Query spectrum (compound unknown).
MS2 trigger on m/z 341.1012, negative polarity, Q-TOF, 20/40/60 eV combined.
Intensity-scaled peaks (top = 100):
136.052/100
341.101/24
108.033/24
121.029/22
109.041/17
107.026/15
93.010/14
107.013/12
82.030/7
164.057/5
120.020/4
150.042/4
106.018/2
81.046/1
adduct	[M-H]-
precursor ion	C15H13N6O4-
formula	C15H14N6O4
rdbe	12
smiles	COC(=O)c1ccc(NC(=O)Cn2nnc3c(cnn3C)c2=O)cc1
